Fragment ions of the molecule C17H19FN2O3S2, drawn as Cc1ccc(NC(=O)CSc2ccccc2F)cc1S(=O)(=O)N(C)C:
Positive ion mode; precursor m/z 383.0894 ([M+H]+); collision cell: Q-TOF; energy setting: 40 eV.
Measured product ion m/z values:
141.017|1000 "C7H6FS+"; 232.060|940 "C13H11FNS+"; 217.036|926; 199.080|745; 106.066|611 "C7H8N+"; 201.095|294; 213.096|268; 215.085|242 "C9H15N2O2S+"; 198.072|239; 147.068|221 "C9H9NO+"; 188.087|121
